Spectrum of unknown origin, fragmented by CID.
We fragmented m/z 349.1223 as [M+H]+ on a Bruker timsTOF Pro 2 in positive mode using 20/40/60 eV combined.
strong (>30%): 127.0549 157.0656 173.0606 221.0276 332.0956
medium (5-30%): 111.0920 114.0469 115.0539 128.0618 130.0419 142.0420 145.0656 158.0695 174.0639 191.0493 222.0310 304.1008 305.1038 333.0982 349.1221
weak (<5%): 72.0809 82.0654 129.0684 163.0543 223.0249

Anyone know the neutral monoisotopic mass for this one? 348.1144. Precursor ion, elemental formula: C17H21N2O4S+. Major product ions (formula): 332.0956 C17H18NO4S+, 304.1008 C16H18NO3S+, 221.0276 C11H9O3S+, 157.0656 C11H9O+, 145.0656 C10H9O+, 142.0420 C10H6O+, 127.0549 C10H7+, 114.0469 C9H6+. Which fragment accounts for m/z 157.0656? C11H9O+. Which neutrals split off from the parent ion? H3N (ammonia) to 332.0956, CH3NO (formamide (or NH3 + CO)) to 304.1008. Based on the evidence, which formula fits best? C17H20N2O4S. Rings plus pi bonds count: 9. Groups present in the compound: amide; methoxy; sulfonamide; benzene ring; piperidine. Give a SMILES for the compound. COc1ccc(S(=O)(=O)N2CCC(C(N)=O)CC2)c2ccccc12. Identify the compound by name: 1-[(4-methoxynaphthalen-1-yl)sulfonyl]piperidine-4-carboxamide.
